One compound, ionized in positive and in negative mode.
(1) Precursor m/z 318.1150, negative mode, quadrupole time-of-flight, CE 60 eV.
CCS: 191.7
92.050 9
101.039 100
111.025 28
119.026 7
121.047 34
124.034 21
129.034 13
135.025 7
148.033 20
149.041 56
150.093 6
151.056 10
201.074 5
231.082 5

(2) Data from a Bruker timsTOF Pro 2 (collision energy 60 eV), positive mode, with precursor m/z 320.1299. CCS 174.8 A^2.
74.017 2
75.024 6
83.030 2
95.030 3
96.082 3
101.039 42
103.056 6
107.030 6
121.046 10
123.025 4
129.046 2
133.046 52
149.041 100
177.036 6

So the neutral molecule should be 319.1223 from 318.1150 as [M-H]-; 319.1226 from 320.1299 as [M+H]+.
Formula: C17H18FNO4
Fragments: from the [M-H]- precursor, 149.041 C9H6FO-; 124.034 C7H5FO-; 121.047 C8H6F-; 111.025 C6H4FO-; 101.039 C8H5-
Name: 1-(6-fluoro-2H-chromene-3-carbonyl)-3-methylpiperidine-4-carboxylic acid
Smiles: CC1CN(C(=O)C2=Cc3cc(F)ccc3OC2)CCC1C(=O)O
